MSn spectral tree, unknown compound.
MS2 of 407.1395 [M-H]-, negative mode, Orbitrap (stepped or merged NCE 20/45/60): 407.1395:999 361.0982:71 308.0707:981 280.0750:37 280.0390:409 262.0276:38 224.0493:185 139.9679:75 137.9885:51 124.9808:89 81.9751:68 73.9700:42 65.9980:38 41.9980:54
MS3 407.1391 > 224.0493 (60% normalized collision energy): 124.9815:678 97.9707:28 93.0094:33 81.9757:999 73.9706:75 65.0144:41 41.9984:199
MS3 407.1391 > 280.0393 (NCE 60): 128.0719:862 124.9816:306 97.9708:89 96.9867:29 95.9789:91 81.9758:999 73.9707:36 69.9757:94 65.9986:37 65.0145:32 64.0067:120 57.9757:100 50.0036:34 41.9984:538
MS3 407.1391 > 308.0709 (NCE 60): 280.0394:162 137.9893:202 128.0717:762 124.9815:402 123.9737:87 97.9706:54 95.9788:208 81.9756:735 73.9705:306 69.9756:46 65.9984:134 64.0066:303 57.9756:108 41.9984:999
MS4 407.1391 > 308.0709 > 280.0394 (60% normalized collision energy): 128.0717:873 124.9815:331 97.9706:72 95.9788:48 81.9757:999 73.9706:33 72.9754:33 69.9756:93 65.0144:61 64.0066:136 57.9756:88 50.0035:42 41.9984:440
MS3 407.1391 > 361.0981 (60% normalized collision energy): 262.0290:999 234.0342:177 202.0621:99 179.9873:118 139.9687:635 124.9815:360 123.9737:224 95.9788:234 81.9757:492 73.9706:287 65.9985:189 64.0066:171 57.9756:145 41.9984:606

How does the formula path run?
C18H23N4O5S- -(C9H13NO3)-> C9H10N3O2S-
C18H23N4O5S- -(C2H6O)-> C16H17N4O4S-
1. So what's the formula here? C18H24N4O5S
2. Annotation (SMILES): CCCCn1c(=O)[nH]c2c(C(=O)N3CCC(C(=O)OCC)CC3)snc2c1=O
